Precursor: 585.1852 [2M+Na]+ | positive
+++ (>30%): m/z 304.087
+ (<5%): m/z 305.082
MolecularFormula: C13H13F2N3O2. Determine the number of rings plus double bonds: 8. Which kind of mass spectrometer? Bruker timsTOF Pro 2. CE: 40 eV. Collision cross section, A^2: 242.4.
